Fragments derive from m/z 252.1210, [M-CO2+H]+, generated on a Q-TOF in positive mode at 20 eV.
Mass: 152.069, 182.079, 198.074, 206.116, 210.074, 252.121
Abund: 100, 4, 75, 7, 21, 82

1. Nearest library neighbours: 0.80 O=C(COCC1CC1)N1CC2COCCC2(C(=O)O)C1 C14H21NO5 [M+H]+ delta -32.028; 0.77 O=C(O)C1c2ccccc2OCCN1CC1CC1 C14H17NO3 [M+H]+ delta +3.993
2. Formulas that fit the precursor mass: C12H16F3NO4 (+1.4 ppm), C11H14FN7S (+6.8 ppm), C10H15F6NO2 (+9.7 ppm); 32 CHNOPSFCl formulas within 10 ppm
3. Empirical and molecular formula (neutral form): C12H16F3NO4
4. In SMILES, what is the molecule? O=C(O)C1CC(C(F)(F)F)CCN1C(=O)OCC1CC1
